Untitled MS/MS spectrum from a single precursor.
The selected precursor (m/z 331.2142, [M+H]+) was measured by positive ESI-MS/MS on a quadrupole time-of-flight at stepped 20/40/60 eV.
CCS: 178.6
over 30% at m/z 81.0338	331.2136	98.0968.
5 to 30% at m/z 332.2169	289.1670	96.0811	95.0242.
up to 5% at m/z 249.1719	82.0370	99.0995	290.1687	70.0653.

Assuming [M+H]+, subtracting the adduct gives 331.2142 - 1.0073 = 330.2069 Da for the neutral.
19 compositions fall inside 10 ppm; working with C18H26N4O2 (+4.1 ppm; RDBE 8).
Candidate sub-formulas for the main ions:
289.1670 C15H21N4O2+, loss of propene (C3H6)
249.1719 C13H21N4O+, loss of C5H6O
98.0968 C6H12N+, loss of C12H15N3O2
96.0811 C6H10N+, loss of C12H17N3O2
95.0242 C4H3N2O+, loss of C14H24N2O
81.0338 C5H5O+, loss of C13H22N4O
Explained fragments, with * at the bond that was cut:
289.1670 *n1nccc1C(=O)N(Cc1ccco1)C1CCN(C)CC1
249.1719 *N(C(=O)c1ccnn1C(C)C)C1CCN(C)CC1
98.0968 *C1CCN(C)CC1
96.0811 *C1CCN(C)CC1
Final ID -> C1CC(N(Cc2ccco2)C(=O)c2ccnn2C(C)C)CCN1C | C18H26N4O2
Isomers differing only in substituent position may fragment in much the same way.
